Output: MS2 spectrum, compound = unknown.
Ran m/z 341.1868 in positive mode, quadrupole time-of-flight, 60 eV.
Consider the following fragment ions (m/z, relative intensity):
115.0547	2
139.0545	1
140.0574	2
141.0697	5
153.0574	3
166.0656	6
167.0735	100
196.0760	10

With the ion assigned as [M+H]+, the free molecule has mass 341.1868 - 1.0073 = 340.1795.
Elemental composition C20H24N2O3 (+2.4 ppm, RDBE 10), picked from 41 formulas within 10 ppm.
Assigned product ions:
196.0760 C13H10NO+, loss of C7H15NO2
167.0735 C12H9N+, loss of C8H16NO3
166.0656 C12H8N+, loss of C8H17NO3
153.0574 C11H7N+, loss of C9H18NO3
Annotated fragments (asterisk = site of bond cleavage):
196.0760 *C(=O)c1cccc(-c2ccccn2)c1C
167.0735 *c1cccc(-c2ccccn2)c1C
166.0656 *c1cccc(-c2ccccn2)c1C
153.0574 *c1cccc(-c2ccccn2)c1*
Formula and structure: C20H24N2O3; COCC1CC(OC)CN1C(=O)c1cccc(-c2ccccn2)c1C
